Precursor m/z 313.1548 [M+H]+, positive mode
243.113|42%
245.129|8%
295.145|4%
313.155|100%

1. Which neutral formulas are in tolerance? C9H22FN6O3P (+0.1 ppm), C18H20N2O3 (+0.4 ppm), C11H26ClN4O2P (-2.1 ppm), C13H23F3N2OS (-2.5 ppm), C15H27ClF2S (-4.7 ppm); 19 CHNOPSFCl formulas within 5 ppm
2. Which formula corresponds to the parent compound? C18H20N2O3
3. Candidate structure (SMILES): O=C(Nc1ccc2c(c1)N(C(=O)C(C)C)CCC2)c1ccco1
4. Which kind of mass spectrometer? Orbitrap ID-X
5. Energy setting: 20% (normalized)
